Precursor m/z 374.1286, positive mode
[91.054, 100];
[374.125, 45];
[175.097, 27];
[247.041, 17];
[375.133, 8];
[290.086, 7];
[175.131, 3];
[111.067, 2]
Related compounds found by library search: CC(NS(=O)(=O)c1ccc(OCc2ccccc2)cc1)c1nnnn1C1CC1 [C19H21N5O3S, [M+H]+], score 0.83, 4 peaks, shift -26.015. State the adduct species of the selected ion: [M+H]+. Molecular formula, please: C17H19N5O3S. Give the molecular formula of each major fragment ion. 290.086 C15H16NO3S+, 247.041 C13H11O3S+, 91.054 C7H7+. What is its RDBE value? 11. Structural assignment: CC(NS(=O)(=O)c1ccc(OCc2ccccc2)cc1)c1nnnn1C. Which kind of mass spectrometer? Bruker timsTOF Pro 2. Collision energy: 20 eV. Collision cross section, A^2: 265.0.
